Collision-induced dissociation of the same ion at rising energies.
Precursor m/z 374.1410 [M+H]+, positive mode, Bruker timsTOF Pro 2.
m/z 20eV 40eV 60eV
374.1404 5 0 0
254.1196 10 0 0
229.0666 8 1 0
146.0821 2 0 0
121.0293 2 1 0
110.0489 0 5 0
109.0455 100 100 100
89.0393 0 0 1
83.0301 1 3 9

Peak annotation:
109.0455 C7H6F+
Formula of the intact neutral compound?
C20H20FNO5
Structure, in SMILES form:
O=C(O)CC1CN(C(=O)c2ccccc2OCc2ccc(F)cc2)CCO1
